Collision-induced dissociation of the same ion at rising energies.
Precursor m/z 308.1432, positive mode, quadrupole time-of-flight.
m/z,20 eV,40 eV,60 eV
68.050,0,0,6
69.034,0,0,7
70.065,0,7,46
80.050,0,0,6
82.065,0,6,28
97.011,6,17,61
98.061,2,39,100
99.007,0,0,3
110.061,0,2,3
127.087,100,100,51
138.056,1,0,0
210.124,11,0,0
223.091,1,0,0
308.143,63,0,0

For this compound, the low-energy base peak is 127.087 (C6H11N2O+) and the high-energy base peak is 98.061 (C5H8NO+).
Adduct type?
[M+H]+
Key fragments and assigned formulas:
210.124 C10H16N3O2+, 127.087 C6H11N2O+, 98.061 C5H8NO+, 97.011 C5H5S+, 82.065 C5H8N+, 70.065 C4H8N+
Chemical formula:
C15H21N3O2S
Candidate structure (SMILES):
NC(=O)C1CCN(CC(=O)N(Cc2ccsc2)C2CC2)C1
Known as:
1-({cyclopropyl[(thiophen-3-yl)methyl]carbamoyl}methyl)pyrrolidine-3-carboxamide
